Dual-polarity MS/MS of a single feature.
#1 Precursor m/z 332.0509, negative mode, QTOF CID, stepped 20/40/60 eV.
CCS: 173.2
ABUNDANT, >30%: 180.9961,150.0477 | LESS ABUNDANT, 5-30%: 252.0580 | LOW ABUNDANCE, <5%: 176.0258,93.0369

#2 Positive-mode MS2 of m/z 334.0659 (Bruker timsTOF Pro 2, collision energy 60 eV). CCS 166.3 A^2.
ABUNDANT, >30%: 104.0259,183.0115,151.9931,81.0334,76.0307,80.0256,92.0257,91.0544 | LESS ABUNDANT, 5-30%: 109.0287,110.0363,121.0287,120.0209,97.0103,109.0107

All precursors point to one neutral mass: 333.0582 from 332.0509 as [M-H]-, 333.0586 from 334.0659 as [M+H]+.
{"formula": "C15H12FN3O3S", "fragments": "from the [M-H]- precursor, 252.0580 C14H7FN3O-, 180.9961 C8H5O3S-, 150.0477 C7H5FN3-", "smiles": "CS(=O)(=O)c1ccccc1C(=O)Nc1nc2ccc(F)cc2[nH]1"}
